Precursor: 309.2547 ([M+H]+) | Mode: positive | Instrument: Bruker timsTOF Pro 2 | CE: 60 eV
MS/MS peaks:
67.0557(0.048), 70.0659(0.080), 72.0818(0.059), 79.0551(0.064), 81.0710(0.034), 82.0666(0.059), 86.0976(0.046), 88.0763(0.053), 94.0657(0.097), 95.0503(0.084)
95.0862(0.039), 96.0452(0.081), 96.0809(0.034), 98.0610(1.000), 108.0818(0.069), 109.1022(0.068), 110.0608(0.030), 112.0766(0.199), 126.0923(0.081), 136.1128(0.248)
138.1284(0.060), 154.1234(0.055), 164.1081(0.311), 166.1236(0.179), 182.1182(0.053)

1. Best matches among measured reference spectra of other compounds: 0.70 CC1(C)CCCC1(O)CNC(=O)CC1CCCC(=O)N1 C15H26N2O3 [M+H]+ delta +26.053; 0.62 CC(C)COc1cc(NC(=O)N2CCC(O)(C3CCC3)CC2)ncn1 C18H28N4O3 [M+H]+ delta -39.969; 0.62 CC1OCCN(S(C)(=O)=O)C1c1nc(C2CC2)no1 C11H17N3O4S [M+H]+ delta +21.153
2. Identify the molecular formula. C18H32N2O2
3. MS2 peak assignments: 166.1236 C10H16NO+; 164.1081 C10H14NO+; 136.1128 C9H14N+; 112.0766 C6H10NO+; 98.0610 C5H8NO+; 96.0452 C5H6NO+; 95.0503 C6H7O+; 94.0657 C6H8N+
4. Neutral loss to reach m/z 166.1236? C8H17NO
5. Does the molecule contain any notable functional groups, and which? amide, secondary amine, pyrrolidine
6. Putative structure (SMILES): CC1(C)CC(NC2CCC(C(=O)N3CCCC3)C2)C(C)(C)O1
